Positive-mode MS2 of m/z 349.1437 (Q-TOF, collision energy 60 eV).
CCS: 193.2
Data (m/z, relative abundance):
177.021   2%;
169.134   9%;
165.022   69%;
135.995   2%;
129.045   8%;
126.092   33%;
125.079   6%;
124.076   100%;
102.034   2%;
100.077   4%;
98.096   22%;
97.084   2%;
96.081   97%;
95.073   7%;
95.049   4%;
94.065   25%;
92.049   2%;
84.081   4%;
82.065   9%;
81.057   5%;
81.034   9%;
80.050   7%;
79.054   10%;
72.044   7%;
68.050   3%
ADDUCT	[M+H]+
FORMULA	C17H21ClN4O2
SMILES	c1(NC(=O)CN2CCCC(C(=O)N(C)C)C2)ccc(C#N)c(Cl)c1
